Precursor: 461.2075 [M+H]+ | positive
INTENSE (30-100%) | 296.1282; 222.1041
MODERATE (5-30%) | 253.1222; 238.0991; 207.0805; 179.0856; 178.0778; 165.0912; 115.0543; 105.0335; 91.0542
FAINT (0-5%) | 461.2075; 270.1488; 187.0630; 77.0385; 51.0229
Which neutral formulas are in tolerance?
C19H30ClFN6O4 (+0.2 ppm), C23H24F4N6 (+0.8 ppm), C27H28N2O5 (+0.9 ppm), C25H30F2N2O2S (+1.3 ppm), C17H34FN2O9P (+3.5 ppm); 102 CHNOPSFCl formulas within 5 ppm
Assigned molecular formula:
C27H28N2O5
How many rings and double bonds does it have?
15
Predicted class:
Organic acids and derivatives > Carboxylic acids and derivatives
Translate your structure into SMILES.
COc1cc2c(cc1OC)C(c1ccccc1)N(C(=O)NC(Cc1ccccc1)C(=O)O)CC2
Which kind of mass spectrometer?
Orbitrap ID-X, MSn scans merged into one pseudo-MS2
CE:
stepped or merged NCE 15/20/40/60
